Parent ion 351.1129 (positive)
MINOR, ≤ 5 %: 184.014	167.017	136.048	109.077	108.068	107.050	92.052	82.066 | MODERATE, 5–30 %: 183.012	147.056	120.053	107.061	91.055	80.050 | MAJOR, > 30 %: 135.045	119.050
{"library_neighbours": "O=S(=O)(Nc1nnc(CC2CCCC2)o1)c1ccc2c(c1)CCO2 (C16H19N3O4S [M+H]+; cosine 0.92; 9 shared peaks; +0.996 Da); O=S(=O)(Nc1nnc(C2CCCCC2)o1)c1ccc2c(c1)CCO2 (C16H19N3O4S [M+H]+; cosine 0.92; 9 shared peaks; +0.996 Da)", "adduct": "[M+H]+", "neutral_mass": "350.1049", "candidate_formulas": "C12H19FN4O5S (-1.1 ppm), C20H18ClF3 (+2.0 ppm), C15H18N4O4S (+2.1 ppm), C13H20F2N4OS2 (+2.8 ppm); 103 CHNOPSFCl formulas within 10 ppm", "formula": "C15H18N4O4S", "precursor_ion": "C15H19N4O4S+", "fragments": "183.012 C8H7O3S+; 119.050 C8H7O+; 107.061 C6H7N2+; 91.055 C7H7+; 80.050 C5H6N+", "diagnostic_ions": "91.055 = benzyl/tropylium", "groups": "methoxy; sulfonamide; benzene ring; pyrrolidine", "name": "4-[(3S,4S)-1-(2,3-dihydro-1-benzofuran-5-sulfonyl)-4-methoxypyrrolidin-3-yl]-1H-1,2,3-triazole", "smiles": "COC1CN(S(=O)(=O)c2ccc3c(c2)CCO3)CC1c1c[nH]nn1", "instrument": "Bruker timsTOF Pro 2", "collision_energy": "40 eV", "ccs": "182.3"}
